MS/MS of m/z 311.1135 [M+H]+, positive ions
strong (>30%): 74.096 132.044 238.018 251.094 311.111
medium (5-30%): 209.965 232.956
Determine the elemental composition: C16H14N4O3. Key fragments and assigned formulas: 251.094 C14H11N4O+, 132.044 C8H6NO+. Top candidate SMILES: COCC(=O)Nc1ccccc1-c1nc(-c2cccnc2)no1. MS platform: Orbitrap ID-X. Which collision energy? 20% (normalized).
